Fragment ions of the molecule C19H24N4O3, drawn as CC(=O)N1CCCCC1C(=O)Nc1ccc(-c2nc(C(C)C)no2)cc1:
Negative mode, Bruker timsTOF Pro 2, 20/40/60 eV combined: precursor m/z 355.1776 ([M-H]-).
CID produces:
dominant: 313.1678 [C17H21N4O2-],355.1783 [C19H23N4O3-]
intermediate: 133.0407 [C7H5N2O-],159.0440,186.0311 [C9H4N3O2-],202.0997 [C11H12N3O-],244.1096 [C13H14N3O2-],270.1619 [C16H20N3O-]
minor: 105.0461 [C6H5N2-],118.0656 [C8H8N-],159.0924 [C10H11N2-]
Collision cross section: 198.0
